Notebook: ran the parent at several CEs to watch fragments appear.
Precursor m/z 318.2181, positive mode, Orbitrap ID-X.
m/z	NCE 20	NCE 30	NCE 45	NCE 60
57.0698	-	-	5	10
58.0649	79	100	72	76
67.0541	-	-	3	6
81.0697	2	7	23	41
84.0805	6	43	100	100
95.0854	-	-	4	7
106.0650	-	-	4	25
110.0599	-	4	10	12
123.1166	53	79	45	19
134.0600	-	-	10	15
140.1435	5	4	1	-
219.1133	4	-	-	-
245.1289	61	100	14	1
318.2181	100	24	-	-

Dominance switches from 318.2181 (C18H28N3O2+) to 84.0805 (C5H10N+) across the collision energy range.
- Name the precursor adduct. [M+H]+
- What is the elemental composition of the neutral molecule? C18H27N3O2
- Structural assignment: Cc1ccc(NC(=O)C(=O)NC2CC(C)(C)NC(C)(C)C2)cc1
